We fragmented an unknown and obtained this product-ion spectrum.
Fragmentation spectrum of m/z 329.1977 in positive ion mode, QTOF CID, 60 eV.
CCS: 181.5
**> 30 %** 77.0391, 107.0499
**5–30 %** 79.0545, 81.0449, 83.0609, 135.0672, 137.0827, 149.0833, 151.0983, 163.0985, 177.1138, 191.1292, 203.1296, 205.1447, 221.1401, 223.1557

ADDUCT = [M+H]+
FORMULA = C18H24N4O2
SMILES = CN(Cc1cccc(O)c1)c1cc(N2CCCC(CO)C2)ncn1
